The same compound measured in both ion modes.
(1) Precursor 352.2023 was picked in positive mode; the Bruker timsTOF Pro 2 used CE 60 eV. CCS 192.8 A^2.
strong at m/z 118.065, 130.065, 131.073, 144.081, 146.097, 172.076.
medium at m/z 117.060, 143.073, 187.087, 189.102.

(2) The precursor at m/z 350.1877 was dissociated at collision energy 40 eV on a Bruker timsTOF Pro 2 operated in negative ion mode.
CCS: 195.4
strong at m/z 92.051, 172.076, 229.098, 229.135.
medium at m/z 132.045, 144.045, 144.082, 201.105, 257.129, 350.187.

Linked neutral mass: 351.1950 from 352.2023 as [M+H]+, 351.1950 from 350.1877 as [M-H]-
- State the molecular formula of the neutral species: C21H25N3O2
- Product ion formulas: from the [M-H]- precursor, 229.135 C14H17N2O-; 229.098 C13H13N2O2-; 172.076 C11H10NO-; 144.082 C10H10N-; 92.051 C6H6N-
- Give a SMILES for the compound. CC(C)NC(=O)c1cccc2c1CCCN2CC(=O)Nc1ccccc1
